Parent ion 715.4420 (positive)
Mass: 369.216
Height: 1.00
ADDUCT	[2M+Na]+
NEUTRAL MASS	346.2256
FORMULA	C20H30N2O3
FRAGMENTS	369.216 C20H30N2NaO3+
INSTRUMENT	Bruker timsTOF Pro 2
COLLISION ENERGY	20/40/60 eV combined
CCS	269.5
